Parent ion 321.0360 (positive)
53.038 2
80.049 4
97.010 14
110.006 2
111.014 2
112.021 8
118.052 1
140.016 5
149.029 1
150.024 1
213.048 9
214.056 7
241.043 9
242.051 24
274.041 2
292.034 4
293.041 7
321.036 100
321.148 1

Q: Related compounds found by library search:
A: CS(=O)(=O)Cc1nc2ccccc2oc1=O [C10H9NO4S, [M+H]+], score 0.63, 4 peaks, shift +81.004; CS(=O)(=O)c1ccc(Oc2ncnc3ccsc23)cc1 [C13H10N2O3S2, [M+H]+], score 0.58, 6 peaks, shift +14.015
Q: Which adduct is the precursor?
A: [M+H]+
Q: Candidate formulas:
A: C14H12N2O3S2 (-0.7 ppm), C9H19Cl2N2O2PS (+1.7 ppm), C10H16F3O2PS2 (+1.8 ppm), C12H13ClO8 (-3.7 ppm), C14H15ClF2S2 (+4.8 ppm); 48 CHNOPSFCl formulas within 5 ppm
Q: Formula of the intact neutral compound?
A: C14H12N2O3S2
Q: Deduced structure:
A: CS(=O)(=O)c1ccc(Nc2nc(-c3ccoc3)cs2)cc1
Q: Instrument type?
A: Orbitrap ID-X, MSn scans merged into one pseudo-MS2
Q: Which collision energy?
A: merged NCE 15/20/40/45/60
